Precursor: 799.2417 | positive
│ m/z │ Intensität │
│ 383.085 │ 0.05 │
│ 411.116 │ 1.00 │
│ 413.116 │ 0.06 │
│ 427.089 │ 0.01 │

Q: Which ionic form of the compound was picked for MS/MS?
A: [2M+Na]+
Q: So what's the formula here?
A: C20H21FN2O3S
Q: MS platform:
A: Bruker timsTOF Pro 2
Q: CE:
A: stepped 20/40/60 eV
Q: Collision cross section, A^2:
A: 266.5
